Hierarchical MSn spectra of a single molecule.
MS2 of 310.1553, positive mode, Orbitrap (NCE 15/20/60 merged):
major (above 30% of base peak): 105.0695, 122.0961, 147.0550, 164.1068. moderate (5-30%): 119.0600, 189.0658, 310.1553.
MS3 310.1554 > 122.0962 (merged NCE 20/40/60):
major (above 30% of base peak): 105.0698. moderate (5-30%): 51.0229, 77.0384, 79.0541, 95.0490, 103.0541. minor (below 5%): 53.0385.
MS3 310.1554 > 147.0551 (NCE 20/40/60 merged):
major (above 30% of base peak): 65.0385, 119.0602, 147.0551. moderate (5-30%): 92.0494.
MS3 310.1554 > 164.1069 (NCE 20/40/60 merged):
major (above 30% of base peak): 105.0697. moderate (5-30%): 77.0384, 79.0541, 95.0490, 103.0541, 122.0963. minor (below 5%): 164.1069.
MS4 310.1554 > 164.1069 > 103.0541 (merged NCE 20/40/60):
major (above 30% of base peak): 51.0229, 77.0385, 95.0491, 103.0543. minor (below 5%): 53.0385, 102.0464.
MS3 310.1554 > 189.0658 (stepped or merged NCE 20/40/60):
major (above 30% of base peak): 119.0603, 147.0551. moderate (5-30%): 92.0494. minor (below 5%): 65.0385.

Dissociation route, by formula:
C18H20N3O2+ -(C10H8N2O2)-> C8H12N+
C18H20N3O2+ -(C10H13NO)-> C8H7N2O+
C18H20N3O2+ -(C8H6N2O)-> C10H14NO+ -(C2H7NO)-> C8H7+
C18H20N3O2+ -(C8H11N)-> C10H9N2O2+
1. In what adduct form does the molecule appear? [M+H]+
2. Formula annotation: C18H19N3O2
3. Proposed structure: O=C(CC1Nc2ccccc2NC1=O)NCCc1ccccc1
